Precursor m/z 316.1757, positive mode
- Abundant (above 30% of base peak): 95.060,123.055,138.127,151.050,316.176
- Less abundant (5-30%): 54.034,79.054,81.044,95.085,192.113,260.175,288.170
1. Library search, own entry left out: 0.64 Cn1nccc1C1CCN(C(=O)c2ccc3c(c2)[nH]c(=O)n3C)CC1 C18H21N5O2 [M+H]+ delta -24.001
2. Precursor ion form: [M+H]+
3. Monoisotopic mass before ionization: 315.1695
4. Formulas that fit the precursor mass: C15H25NO6 (+0.7 ppm), C13H25ClF3N3 (-1.5 ppm), C16H21N5O2 (-3.5 ppm), C9H26N5O5P (+4.0 ppm), C8H23ClFN9O (-4.4 ppm); 13 CHNOPSFCl formulas within 5 ppm
5. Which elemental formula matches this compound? C16H21N5O2
6. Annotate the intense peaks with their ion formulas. 138.127 C9H16N+; 95.085 C7H11+; 79.054 C6H7+; 54.034 C3H4N+
7. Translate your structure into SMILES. Cc1cn2nnc(C(=O)N3CCCC3C3CCCC3)c2c(=O)[nH]1
8. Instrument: Orbitrap ID-X
9. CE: stepped or merged NCE 15/20/60
